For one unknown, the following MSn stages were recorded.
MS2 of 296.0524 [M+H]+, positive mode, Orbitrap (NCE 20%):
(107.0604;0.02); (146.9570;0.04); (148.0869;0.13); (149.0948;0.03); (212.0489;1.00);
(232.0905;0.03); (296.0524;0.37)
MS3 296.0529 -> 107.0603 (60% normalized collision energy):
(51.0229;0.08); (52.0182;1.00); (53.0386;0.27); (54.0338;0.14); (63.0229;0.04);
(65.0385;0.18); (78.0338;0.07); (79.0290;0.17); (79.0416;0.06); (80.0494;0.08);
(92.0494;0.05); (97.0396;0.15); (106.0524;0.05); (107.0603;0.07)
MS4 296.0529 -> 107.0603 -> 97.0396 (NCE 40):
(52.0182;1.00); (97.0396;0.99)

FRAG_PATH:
C12H14N3O2S2+ -(C6H7NO2S2)-> C6H7N2+
{"formula": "C12H13N3O2S2", "smiles": "O=S(=O)(c1cccs1)N1CCC(c2cnccn2)C1"}
